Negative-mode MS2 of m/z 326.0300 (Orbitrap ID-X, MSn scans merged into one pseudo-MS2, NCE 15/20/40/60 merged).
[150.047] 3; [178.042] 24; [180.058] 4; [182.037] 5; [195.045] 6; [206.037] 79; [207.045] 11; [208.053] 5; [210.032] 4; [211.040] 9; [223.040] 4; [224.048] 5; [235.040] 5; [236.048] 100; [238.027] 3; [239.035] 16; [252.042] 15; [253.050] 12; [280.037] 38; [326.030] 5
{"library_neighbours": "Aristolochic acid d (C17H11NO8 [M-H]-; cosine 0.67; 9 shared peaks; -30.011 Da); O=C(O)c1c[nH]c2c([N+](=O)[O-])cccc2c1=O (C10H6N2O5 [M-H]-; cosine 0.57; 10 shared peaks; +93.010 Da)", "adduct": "[M-H]-", "neutral_mass": "327.0379", "candidate_formulas": "C16H9NO7 (-1.9 ppm), C14H15Cl2N3S (+2.8 ppm), C8H17Cl2F2N3O2S (-4.2 ppm), C12H17Cl2FNO2P (+4.5 ppm), C10H14ClNO9 (+4.8 ppm); 45 CHNOPSFCl formulas within 5 ppm", "formula": "C16H9NO7", "fragments": "280.037 C16H8O5-, 236.048 C15H8O3-, 206.037 C14H6O2-", "neutral_losses": "NO2 (a nitro radical) to 280.037", "smiles": "O=C(O)c1cc2c(c3c1c([N+](=O)[O-])cc1ccc(O)cc13)OCO2", "name": "Aristolochic acid C"}
